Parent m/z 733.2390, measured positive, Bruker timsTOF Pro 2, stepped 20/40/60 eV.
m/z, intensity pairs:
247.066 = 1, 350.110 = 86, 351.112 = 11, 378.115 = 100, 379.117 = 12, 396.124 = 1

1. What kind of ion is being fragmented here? [2M+Na]+
2. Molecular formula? C18H15F2N5O
3. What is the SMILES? CC(C(=O)N1CCc2c(F)cc(F)cc21)n1nnc(-c2ccccc2)n1
4. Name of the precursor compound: 1-(4,6-difluoro-2,3-dihydro-1H-indol-1-yl)-2-(5-phenyl-2H-1,2,3,4-tetrazol-2-yl)propan-1-one
